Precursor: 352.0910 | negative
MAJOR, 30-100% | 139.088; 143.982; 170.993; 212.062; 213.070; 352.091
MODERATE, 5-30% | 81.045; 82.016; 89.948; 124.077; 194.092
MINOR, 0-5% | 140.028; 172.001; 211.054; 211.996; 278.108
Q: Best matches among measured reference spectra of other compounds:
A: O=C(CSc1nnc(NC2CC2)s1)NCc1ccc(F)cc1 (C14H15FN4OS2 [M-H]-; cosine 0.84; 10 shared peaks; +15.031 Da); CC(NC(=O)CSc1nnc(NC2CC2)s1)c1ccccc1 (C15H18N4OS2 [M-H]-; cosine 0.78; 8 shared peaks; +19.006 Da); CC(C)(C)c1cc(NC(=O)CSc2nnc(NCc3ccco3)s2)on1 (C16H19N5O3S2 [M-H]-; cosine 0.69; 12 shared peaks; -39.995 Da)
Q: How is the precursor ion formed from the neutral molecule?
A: [M-H]-
Q: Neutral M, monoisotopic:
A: 353.0980
Q: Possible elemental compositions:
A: C14H19N5O2S2 (+0.7 ppm), C10H15F3N7O2P (+1.6 ppm), C13H15N5O7 (+3.2 ppm), C11H17F2N5O4S (+3.8 ppm), C9H19F3N3O6P (+5.4 ppm); 99 CHNOPSFCl formulas within 10 ppm
Q: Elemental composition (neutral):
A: C14H19N5O2S2
Q: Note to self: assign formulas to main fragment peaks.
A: 213.070 C9H13N2O2S-; 211.996 C7H6N3OS2-; 172.001 C5H6N3S2-; 143.982 C4H4N2S2-; 140.028 C5H6N3S-; 139.088 C7H11N2O-; 124.077 C7H10NO-; 81.045 C4H5N2-
Q: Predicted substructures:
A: amide; thioether
Q: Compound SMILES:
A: CC(C)(C)c1cc(NC(=O)CSc2nnc(NC3CC3)s2)on1
Q: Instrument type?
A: Bruker timsTOF Pro 2
Q: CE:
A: stepped 20/40/60 eV
Q: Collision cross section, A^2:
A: 192.0
